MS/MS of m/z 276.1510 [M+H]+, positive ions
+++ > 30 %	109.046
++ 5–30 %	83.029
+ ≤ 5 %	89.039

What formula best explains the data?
C15H18FN3O
Notes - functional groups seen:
tertiary amine; benzene ring; aryl fluoride
Best-matching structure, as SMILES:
Cc1nnc(CN(Cc2ccc(F)cc2)CC2CC2)o1
MS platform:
Bruker timsTOF Pro 2
Collision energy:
60 eV
CCS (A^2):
162.8
